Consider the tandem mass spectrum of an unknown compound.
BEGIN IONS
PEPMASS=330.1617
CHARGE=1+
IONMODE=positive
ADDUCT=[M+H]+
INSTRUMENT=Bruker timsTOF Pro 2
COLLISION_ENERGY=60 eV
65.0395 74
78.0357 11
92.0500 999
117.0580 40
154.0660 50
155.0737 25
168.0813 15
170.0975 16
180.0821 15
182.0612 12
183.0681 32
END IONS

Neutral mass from [M+H]+: 330.1617 - 1.0073 = 329.1544 Da.
Mass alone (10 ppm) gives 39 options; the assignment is C18H20FN3O2, error +1.4 ppm, RDBE 10.
How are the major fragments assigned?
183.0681 C12H9NO+, loss of C6H12FN2O
117.0580 C5H8FNO+, loss of C13H13N2O
Proposed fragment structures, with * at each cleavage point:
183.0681 *c1ccc(OCc2ccccn2)cc1
117.0580 *CC(F)CC(*)C(N)=O
Here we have (2S,4R)-4-fluoro-1-({4-[(pyridin-2-yl)methoxy]phenyl}methyl)pyrrolidine-2-carboxamide, C18H20FN3O2, whose SMILES is NC(=O)C1CC(F)CN1Cc1ccc(OCc2ccccn2)cc1.
